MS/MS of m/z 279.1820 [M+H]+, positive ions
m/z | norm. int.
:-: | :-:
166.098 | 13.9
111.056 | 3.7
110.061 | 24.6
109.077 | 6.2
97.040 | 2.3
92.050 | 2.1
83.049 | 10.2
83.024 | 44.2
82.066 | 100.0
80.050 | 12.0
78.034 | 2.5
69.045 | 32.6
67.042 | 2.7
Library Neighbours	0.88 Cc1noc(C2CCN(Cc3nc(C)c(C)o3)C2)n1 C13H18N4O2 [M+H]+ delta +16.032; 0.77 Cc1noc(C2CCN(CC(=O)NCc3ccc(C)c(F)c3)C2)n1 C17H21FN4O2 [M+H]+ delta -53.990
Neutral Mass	278.1743
Formula	C14H22N4O2
Fragments	83.024 C3H3N2O+, 82.066 C5H8N+, 69.045 C3H5N2+
Rdbe	6
Smiles	Cc1noc(C2CCN(CC(=O)N(C)CC3CC3)C2)n1
Instrument	Bruker timsTOF Pro 2
Collision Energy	60 eV
Ccs	169.6
